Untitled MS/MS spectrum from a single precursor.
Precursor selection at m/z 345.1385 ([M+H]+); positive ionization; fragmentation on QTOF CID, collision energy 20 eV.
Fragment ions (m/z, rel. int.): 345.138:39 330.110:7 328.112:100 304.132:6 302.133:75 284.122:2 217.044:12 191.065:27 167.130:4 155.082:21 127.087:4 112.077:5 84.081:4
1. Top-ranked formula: C17H20N4O2S
2. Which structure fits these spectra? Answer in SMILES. c1sc(-c2cccc(NC(=O)C3CCCN(C(N)=O)C3)c2)nc1C
